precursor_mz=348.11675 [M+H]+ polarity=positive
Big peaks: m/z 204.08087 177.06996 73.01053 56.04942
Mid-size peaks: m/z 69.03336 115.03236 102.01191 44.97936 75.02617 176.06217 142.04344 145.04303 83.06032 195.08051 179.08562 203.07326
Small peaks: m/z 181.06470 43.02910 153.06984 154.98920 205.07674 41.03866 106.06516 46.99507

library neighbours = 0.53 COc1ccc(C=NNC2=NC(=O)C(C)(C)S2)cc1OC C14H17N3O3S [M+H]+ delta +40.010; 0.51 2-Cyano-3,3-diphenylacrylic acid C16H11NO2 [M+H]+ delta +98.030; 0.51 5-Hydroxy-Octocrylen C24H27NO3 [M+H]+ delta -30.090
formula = C20H17N3OS
precursor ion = C20H18N3OS+
smiles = c1cccc2cc3ccccc3c(C=NNC3=NC(=O)C(CC)S3)c12
instrument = Orbitrap ID-X
collision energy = NCE 60
